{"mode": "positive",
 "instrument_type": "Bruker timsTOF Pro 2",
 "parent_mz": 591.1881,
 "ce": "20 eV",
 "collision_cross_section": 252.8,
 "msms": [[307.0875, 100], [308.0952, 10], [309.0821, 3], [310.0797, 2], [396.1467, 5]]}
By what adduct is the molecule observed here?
[2M+Na]+
Neutral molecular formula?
C16H16N2OS
